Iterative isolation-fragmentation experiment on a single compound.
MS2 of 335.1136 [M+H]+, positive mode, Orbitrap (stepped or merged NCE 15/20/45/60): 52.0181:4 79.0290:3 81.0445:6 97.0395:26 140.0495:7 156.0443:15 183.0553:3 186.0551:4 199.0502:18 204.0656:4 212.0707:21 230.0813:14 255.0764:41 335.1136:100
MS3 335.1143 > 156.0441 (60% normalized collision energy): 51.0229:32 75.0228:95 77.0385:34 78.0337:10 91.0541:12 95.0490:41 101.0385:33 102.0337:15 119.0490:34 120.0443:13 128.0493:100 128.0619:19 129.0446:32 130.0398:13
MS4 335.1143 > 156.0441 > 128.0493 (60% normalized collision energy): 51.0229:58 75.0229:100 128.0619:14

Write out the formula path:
C18H15N4O3+ -(C8H9N3O2)-> C10H6NO+ -(CO)-> C9H6N+
FORMULA	C18H14N4O3
SMILES	O=C(Nc1cccc(-c2ccc3c(c2)OCCO3)n1)c1cnccn1
